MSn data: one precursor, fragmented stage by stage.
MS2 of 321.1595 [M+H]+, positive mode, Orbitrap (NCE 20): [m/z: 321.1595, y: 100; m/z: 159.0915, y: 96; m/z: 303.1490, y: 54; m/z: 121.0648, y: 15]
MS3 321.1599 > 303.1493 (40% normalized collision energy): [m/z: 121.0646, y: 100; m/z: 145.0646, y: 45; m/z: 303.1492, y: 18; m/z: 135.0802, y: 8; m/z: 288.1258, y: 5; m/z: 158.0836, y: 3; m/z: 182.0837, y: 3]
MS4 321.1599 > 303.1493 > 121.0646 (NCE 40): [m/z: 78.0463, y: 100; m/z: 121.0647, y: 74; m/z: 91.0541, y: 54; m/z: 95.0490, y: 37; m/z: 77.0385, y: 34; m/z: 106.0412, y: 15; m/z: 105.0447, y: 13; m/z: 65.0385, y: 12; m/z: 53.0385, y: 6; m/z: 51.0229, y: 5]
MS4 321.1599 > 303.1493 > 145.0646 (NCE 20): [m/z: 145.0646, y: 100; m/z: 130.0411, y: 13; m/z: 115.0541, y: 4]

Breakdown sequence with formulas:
C20H21N2O2+ -(H2O)-> C20H19N2O+ -(C12H10N2)-> C8H9O+
C20H21N2O2+ -(H2O)-> C20H19N2O+ -(C10H10N2)-> C10H9O+
Q: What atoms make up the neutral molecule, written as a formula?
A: C20H20N2O2
Q: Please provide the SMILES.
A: COc1ccc(CCC(=O)Nc2cccc3ccc(C)nc23)cc1
